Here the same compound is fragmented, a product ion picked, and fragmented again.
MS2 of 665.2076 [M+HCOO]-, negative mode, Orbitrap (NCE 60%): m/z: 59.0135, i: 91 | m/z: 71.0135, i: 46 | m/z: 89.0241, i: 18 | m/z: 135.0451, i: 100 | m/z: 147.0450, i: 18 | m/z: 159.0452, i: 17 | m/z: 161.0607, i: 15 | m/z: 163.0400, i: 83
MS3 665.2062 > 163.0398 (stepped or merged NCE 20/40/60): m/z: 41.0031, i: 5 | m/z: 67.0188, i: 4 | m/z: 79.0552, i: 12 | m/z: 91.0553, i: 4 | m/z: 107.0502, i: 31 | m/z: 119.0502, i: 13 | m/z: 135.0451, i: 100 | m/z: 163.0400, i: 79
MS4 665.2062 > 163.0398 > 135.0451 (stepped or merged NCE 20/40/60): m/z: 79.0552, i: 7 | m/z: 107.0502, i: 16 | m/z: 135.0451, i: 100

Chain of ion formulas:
C31H37O16- -(C22H30O13)-> C9H7O3- -(CO)-> C8H7O2-
So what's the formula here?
C30H36O14
Molecule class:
Prenol lipids / Terpene glycosides
What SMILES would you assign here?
CC1=CC(=O)C2(OC3OC(C)C(O)C(OC(=O)C=Cc4ccccc4)C3O)C=COC(OC3OC(CO)C(O)C(O)C3O)C12
